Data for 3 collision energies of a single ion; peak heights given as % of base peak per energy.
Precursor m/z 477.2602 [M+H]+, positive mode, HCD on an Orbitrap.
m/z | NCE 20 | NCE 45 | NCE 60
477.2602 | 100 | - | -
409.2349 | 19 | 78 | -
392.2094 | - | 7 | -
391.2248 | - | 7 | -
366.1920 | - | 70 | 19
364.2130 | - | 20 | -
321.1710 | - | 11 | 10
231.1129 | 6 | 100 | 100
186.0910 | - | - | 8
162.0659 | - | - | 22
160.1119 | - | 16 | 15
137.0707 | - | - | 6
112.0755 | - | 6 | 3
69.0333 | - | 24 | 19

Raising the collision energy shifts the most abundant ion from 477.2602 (C26H33N6O3+) to 231.1129 (C13H15N2O2+).
Fragments: 409.2349 C22H29N6O2+, 366.1920 C20H24N5O2+, 364.2130 C21H26N5O+, 321.1710 C19H21N4O+, 231.1129 C13H15N2O2+, 162.0659 C8H8N3O+, 160.1119 C11H14N+, 69.0333 C4H5O+
Formula: C26H32N6O3
Smiles: c1cc(NC(=O)c2ccc(N3CCCC(C(N)=O)C3)cc2)cnc1N1CCN(C(=O)C2CC2)CC1
